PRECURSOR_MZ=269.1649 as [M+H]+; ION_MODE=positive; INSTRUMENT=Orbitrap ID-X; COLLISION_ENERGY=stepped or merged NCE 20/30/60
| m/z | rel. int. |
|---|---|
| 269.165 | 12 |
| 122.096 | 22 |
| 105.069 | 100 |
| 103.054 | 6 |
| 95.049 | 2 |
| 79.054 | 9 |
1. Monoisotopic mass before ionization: 268.1576
2. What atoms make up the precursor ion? C17H21N2O+
3. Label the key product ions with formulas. 122.096 C8H12N+, 105.069 C8H9+, 79.054 C6H7+
4. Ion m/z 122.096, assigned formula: C8H12N+
5. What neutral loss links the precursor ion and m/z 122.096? C9H9NO
6. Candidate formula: C17H20N2O
7. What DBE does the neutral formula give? 9
8. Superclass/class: Benzenoids / Benzene and substituted derivatives
9. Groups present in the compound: urea, benzene ring
10. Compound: 1,3-Diphenethylurea
11. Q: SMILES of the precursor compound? O=C(NCCc1ccccc1)NCCc1ccccc1
